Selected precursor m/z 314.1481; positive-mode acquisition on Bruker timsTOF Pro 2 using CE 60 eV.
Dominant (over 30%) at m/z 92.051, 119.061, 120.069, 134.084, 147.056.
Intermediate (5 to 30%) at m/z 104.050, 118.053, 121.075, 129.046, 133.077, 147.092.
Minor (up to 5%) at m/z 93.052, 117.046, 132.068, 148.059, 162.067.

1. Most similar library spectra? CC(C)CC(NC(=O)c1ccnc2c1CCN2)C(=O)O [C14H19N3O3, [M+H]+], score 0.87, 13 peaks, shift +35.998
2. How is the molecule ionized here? [M+H]+
3. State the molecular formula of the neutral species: C15H18F3N3O
4. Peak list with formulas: 162.067 C8H8N3O+, 147.056 C8H7N2O+, 134.084 C8H10N2+, 132.068 C8H8N2+, 120.069 C7H8N2+
5. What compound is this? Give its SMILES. CC1(C)C(C(F)(F)F)CCN1C(=O)c1ccnc2c1CCN2
